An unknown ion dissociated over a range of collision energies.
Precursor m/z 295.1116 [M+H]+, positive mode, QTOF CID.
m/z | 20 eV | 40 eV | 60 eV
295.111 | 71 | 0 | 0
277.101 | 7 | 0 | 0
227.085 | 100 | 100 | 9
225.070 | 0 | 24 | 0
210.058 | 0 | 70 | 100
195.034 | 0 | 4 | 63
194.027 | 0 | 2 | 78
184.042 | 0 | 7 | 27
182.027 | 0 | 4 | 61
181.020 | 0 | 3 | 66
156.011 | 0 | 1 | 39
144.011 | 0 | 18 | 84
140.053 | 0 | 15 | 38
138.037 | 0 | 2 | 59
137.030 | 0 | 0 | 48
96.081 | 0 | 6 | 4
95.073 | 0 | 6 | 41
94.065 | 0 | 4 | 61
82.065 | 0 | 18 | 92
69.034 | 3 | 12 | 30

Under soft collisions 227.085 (C10H15N2O2S+) leads; under hard collisions 210.058 (C10H12NO2S+) leads.
Formula	C14H18N2O3S
Smiles	Cc1nc(C2CCN(C(=O)C3CC3)CC2)sc1C(=O)O
